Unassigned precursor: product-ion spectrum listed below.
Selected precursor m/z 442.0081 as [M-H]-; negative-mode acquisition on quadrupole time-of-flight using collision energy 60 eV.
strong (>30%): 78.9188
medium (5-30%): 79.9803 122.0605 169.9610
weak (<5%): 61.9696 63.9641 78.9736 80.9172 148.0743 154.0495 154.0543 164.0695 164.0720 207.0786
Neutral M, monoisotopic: 443.0151. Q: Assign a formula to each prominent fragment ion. 169.9610 C6H5BrN-, 122.0605 C7H8NO-, 79.9803 H2NO2S-, 78.9188 Br-, 61.9696 NOS-. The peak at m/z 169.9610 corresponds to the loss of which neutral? C10H12N2O5S. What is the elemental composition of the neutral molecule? C16H18BrN3O5S. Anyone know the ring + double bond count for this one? 9. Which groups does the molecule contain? amide; sulfonamide; benzene ring; furan; aryl bromide. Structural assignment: Cc1oc(C)c(S(N)(=O)=O)c1C(=O)N(C)CC(=O)Nc1ccccc1Br.
